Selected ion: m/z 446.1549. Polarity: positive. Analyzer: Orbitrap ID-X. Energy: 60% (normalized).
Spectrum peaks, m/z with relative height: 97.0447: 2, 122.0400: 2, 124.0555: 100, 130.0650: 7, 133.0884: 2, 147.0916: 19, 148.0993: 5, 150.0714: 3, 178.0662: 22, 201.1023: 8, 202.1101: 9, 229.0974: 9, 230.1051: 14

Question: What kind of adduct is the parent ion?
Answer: [M+H]+
Question: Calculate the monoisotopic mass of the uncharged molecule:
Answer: 445.1472
Question: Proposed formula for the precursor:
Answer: C22H25FN3O4S+
Question: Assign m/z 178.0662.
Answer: C10H9FNO+
Question: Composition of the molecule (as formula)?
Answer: C22H24FN3O4S
Question: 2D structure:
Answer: CCS(=O)(=O)N1CCCc2cc(NC(=O)C3CC(=O)N(c4ccc(F)cc4)C3)ccc21
